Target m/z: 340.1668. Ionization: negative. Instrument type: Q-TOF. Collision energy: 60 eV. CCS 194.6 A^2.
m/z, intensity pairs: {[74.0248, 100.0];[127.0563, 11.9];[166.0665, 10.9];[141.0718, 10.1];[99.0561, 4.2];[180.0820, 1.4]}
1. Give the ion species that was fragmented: [M-H]-
2. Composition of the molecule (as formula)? C19H23N3O3
3. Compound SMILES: O=C(O)CNC(=O)CN1CCN(Cc2cccc3ccccc23)CC1
